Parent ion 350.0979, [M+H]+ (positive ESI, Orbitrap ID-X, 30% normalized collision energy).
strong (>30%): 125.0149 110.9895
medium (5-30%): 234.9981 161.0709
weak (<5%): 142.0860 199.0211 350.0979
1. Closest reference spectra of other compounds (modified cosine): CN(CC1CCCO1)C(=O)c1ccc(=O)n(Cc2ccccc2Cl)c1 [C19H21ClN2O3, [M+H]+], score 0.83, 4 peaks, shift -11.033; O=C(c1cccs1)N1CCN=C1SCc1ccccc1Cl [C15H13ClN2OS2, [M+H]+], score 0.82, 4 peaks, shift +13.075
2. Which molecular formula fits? C18H20ClNO2S
3. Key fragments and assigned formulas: 142.0860 C7H12NO2+, 125.0149 C7H6Cl+, 110.9895 C5H3OS+
4. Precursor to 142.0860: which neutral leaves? C11H9ClS
5. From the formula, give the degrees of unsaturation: 9
6. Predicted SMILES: O=C(c1ccsc1)N1CCC(COCc2ccc(Cl)cc2)CC1
